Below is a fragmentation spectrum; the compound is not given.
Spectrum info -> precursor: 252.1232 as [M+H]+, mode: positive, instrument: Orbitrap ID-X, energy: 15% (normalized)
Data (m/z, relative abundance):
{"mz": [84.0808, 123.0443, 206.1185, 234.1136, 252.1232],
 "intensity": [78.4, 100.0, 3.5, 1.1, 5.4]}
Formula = C13H17NO4
Smiles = Cc1cc(C(=O)N(C2CC2)C(C)C(=O)O)oc1C
